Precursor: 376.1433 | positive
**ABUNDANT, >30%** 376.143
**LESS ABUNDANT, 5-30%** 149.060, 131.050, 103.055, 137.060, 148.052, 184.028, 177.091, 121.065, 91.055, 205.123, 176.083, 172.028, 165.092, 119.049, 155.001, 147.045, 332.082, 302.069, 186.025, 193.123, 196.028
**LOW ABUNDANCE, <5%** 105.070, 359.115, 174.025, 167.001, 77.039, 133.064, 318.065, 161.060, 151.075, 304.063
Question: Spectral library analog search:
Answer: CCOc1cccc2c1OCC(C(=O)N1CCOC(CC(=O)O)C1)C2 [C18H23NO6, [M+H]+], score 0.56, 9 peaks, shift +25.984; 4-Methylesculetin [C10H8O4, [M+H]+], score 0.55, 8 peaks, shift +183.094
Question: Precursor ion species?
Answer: [M+H]+
Question: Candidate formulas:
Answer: C19H22ClN3O3 (+2.8 ppm), C9H20ClF2N9O3 (+3.9 ppm), C15H28Cl2FNO4 (-5.1 ppm), C14H28ClF2N3S2 (-5.6 ppm); 98 CHNOPSFCl formulas within 10 ppm
Question: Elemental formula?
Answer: C19H22ClN3O3
Question: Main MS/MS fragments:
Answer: 149.060 C9H9O2+, 131.050 C9H7O+, 103.055 C8H7+
Question: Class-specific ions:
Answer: 91.055 = benzyl/tropylium
Question: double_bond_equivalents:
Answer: 10
Question: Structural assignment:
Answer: CCOc1cc2c(cc1OCC)CN(c1ncc(C(N)=O)cc1Cl)CC2
Question: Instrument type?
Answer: Bruker timsTOF Pro 2
Question: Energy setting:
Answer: stepped 20/40/60 eV
Question: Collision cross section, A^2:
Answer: 194.8
